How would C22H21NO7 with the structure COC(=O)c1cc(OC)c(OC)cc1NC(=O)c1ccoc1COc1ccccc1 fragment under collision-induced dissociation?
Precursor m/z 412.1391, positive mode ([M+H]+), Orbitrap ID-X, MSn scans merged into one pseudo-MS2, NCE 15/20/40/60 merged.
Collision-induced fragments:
(286.071,1.00)
(318.097,0.67)
(201.055,0.30)
(180.066,0.22)
(242.081,0.20)
(258.076,0.18)
(145.065,0.13)
(214.050,0.12)
